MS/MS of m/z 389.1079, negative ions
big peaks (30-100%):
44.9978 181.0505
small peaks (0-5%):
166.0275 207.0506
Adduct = [M+HCOO]-
Formula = C15H20O9
Precursor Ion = C16H21O11-
Fragments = 181.0505 C9H9O4-, 44.9978 CHO2-
Class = Tannins
Name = Methyl vanillate glucoside
Smiles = O(C)c1cc(C(=O)OC)ccc1OC1OC(CO)C(O)C(O)C1O
Instrument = Orbitrap ID-X
Collision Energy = NCE 20
